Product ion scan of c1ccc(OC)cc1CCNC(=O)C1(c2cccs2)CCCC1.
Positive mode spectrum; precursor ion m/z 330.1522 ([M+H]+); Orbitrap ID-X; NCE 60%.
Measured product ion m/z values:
over 30%: m/z 97.010 [C5H5S+], 151.058 [C9H11S+], 67.054 [C5H7+]
5 to 30%: m/z 58.065, 135.080 [C9H11O+], 105.070 [C8H9+], 85.010 [C4H5S+]
up to 5%: m/z 69.070 [C5H9+], 91.054 [C7H7+], 86.096 [C5H12N+], 79.054 [C6H7+]
